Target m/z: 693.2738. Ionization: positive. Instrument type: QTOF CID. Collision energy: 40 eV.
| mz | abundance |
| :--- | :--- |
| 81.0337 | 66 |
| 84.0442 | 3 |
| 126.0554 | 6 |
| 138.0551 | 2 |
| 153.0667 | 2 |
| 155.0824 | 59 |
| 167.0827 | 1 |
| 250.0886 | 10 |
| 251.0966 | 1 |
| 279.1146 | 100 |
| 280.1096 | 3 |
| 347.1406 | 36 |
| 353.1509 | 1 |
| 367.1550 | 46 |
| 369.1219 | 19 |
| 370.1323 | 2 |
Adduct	[2M+H]+
Formula	C18H19FN2O4
Precursor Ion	C36H39F2N4O8+
Fragments	347.1406 C18H20FN2O4+; 126.0554 C6H8NO2+; 81.0337 C5H5O+
Groups	amide, lactam, benzene ring, furan, aryl fluoride
Name	N-[2-(3-fluorophenoxy)ethyl]-1-[(furan-2-yl)methyl]-5-oxopyrrolidine-3-carboxamide
Smiles	O=C(NCCOc1cccc(F)c1)C1CC(=O)N(Cc2ccco2)C1
